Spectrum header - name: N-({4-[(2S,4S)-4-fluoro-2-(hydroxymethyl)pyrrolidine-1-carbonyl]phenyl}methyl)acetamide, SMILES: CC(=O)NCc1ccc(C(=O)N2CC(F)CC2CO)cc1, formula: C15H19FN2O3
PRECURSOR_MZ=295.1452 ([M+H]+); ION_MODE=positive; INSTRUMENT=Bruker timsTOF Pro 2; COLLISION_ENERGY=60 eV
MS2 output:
productMz:63.023 abundance:3, productMz:77.039 abundance:37 assignment:C6H5+, productMz:79.054 abundance:40 assignment:C6H7+, productMz:80.049 abundance:3 assignment:C5H6N+, productMz:89.039 abundance:100 assignment:C7H5+, productMz:91.054 abundance:6 assignment:C7H7+, productMz:105.034 abundance:27 assignment:C7H5O+, productMz:105.057 abundance:4 assignment:C7H7N+, productMz:106.066 abundance:76 assignment:C7H8N+, productMz:107.050 abundance:3 assignment:C7H7O+, productMz:116.050 abundance:16 assignment:C8H6N+, productMz:118.042 abundance:4 assignment:C8H6O+, productMz:133.053 abundance:2 assignment:C5H8FNO2+, productMz:134.060 abundance:24 assignment:C8H8NO+, productMz:176.071 abundance:8 assignment:C10H10NO2+
CCS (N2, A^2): 172.2
